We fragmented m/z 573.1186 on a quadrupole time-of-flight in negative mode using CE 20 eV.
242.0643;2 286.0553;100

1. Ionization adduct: [2M-H]-
2. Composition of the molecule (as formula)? C12H14FNO4S
3. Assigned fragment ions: 286.0553 C12H13FNO4S-
